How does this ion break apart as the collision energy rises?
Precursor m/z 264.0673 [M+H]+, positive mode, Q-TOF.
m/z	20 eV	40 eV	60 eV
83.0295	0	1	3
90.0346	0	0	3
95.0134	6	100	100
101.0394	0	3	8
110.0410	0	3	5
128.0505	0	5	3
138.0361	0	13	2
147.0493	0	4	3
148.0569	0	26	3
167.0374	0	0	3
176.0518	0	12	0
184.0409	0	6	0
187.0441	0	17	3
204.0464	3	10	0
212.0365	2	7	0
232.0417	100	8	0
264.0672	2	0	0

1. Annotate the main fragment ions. 232.0417 C12H7FNO3+, 187.0441 C11H6FNO+, 176.0518 C10H7FNO+, 138.0361 C7H5FNO+
2. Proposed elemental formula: C13H10FNO4
3. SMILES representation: COC(=O)c1ccc(F)c(NC(=O)c2ccoc2)c1
